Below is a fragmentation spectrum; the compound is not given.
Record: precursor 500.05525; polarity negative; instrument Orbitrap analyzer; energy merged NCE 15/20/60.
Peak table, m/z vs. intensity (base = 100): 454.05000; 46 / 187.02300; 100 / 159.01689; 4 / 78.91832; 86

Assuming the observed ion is [M+HCOO]-, M is 500.05525 - 44.9982 = 455.0570 Da.
The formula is C18H17BrF3N5O (+0.4 ppm, RDBE 11).
Breaking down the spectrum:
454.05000 C18H16BrF3N5O-, loss of formic acid from the adduct (CH2O2)
187.02300 C6H2F3N4-, loss of C13H16BrNO3
78.91832 Br-, loss of C19H18F3N5O3; bromide
Matched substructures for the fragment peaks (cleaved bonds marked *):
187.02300 *c1ccc2nnc(C(F)(F)F)n2n1
Compound: FC(F)(F)c1nnc2ccc(NCC3(c4cccc(Br)c4)CCOCC3)nn12; Formula: C18H17BrF3N5O
